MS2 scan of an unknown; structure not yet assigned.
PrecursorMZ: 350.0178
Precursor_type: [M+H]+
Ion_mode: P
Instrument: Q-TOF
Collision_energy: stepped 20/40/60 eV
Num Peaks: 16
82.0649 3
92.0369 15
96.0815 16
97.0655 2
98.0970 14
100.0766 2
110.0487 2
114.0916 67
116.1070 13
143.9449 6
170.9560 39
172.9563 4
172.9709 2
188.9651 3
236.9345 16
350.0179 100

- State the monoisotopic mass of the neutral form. 349.0096
- Give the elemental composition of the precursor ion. C11H17BrN3O3S+
- Assign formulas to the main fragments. 236.9345 C5H6BrN2O2S+, 170.9560 C5H4BrN2+, 114.0916 C6H12NO+
- Assignment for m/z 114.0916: C6H12NO+
- what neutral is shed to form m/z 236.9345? C6H11NO
- Which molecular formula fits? C11H16BrN3O3S
- What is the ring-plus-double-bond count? 5
- Which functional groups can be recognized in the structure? alcohol, aniline nitrogen, sulfonamide, pyridine, pyrrolidine, aryl bromide
- Structure, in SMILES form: c1nc(N)c(S(=O)(=O)N2CC(C)C(CO)C2)cc1Br
